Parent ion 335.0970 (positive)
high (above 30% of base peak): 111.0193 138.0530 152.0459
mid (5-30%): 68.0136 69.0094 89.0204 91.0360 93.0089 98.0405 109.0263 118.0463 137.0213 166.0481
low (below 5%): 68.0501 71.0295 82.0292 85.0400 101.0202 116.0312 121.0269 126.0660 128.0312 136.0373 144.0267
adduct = [M+H]+
formula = C12H13F3N4O4
groups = carboxylic acid; methoxy; urea; pyrrolidine; pyrimidine; trifluoromethyl
smiles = COc1cc(NC(=O)N2CC(C(=O)O)C(C(F)(F)F)C2)ncn1
instrument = Bruker timsTOF Pro 2
collision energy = 60 eV
ccs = 171.6
